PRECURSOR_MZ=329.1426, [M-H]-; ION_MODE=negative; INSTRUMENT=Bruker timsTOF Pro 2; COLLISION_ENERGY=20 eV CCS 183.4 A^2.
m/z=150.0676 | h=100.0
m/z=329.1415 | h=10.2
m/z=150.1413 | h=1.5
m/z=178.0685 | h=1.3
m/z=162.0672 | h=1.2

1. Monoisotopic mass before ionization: 330.1492
2. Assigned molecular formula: C17H19FN4O2
3. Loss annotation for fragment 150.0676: C10H10FNO
4. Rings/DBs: 10
5. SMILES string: NC(=O)C(CNC(=O)c1cc(C2CC2)[nH]n1)Cc1ccc(F)cc1
